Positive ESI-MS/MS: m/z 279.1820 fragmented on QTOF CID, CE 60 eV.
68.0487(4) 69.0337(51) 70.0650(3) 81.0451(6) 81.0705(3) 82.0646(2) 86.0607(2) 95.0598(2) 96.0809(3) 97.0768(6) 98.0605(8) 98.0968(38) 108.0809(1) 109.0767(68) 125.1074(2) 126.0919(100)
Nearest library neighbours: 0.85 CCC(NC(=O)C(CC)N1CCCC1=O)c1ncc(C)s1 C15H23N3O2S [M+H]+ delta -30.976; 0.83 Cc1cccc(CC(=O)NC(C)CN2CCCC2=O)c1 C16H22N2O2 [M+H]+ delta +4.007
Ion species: [M+H]+
Identify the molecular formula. C14H22N4O2
Formula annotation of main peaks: 126.0919 C7H12NO+; 109.0767 C6H9N2+; 98.0968 C6H12N+; 98.0605 C5H8NO+; 69.0337 C4H5O+
How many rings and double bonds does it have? 6
Suggested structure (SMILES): CCC(C(=O)NCCc1nccn1C)N1CCCC1=O
